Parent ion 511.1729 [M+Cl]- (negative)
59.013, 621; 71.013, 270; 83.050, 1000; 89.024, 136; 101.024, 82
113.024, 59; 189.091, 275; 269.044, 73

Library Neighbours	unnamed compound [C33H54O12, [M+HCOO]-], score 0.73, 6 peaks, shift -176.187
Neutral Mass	476.2046
Candidate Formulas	C16H38Cl2N8S2 (-0.6 ppm), C26H31ClF2N2O2 (-1.5 ppm), C25H32O9 (-2.4 ppm), C22H27ClF2N8 (+4.1 ppm); 119 CHNOPSFCl formulas within 5 ppm
Formula	C25H32O9
Precursor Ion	C25H32ClO9-
Fragments	189.091 C12H13O2-; 83.050 C5H7O-; 59.013 C2H3O2-
Diagnostic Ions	113.024 = hexuronic-acid or hexose ring fragment; 59.013 = acetate or sugar cross-ring ion
Class	Linear diarylheptanoids
Np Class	Shikimates and Phenylpropanoids > Diarylheptanoids
Name	1,7-bis(4-hydroxyphenyl)-5-[(2R,3R,4S,5S,6R)-3,4,5-trihydroxy-6-(hydroxymethyl)oxan-2-yl]oxyheptan-3-one
Smiles	O=C(CCc1ccc(O)cc1)CC(CCc1ccc(O)cc1)OC1OC(CO)C(O)C(O)C1O
Reported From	Betula platyphylla, Betula pendula, Alnus japonica and others
Instrument	Orbitrap ID-X
Collision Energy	60% (normalized)
